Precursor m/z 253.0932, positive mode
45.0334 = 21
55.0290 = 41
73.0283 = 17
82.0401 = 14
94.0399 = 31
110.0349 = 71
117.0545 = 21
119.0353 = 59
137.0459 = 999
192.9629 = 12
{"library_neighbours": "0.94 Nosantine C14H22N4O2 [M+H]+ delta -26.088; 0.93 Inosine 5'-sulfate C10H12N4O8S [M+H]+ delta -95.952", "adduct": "[M+H]+", "formula": "C10H12N4O4", "fragments": "137.0459 C5H5N4O+; 119.0353 C5H3N4+", "np_class": "Carbohydrates > Nucleosides", "name": "2'-Deoxyinosine", "smiles": "O=c1nc[nH]c2c1ncn2C1CC(O)C(CO)O1", "reported_from": "Homo sapiens", "instrument": "Orbitrap ID-X", "collision_energy": "stepped or merged NCE 15/20/60"}
